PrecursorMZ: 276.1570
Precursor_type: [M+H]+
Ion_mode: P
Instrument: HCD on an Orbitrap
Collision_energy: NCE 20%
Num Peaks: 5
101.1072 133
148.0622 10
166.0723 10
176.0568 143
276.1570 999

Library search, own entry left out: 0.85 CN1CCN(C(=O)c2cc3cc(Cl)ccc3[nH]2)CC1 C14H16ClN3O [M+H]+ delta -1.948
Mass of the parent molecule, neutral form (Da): 275.1495
Neutral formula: C12H17N7O
Lost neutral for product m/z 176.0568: C5H12N2
Ring/double-bond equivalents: 8
Write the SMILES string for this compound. CC1CNCCN1C(=O)Cn1cnc2c(N)ncnc21
